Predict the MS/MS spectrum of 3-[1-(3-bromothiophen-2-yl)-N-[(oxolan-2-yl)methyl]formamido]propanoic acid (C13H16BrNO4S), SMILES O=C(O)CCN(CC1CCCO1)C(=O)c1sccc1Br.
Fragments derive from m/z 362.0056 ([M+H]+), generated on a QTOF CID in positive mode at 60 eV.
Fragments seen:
- HIGH (>30%): 190.899, 188.900
- MID (5-30%): 81.988, 109.982, 160.906
- LOW (<5%): 96.081, 137.062, 116.935, 80.051
CCS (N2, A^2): 165.7
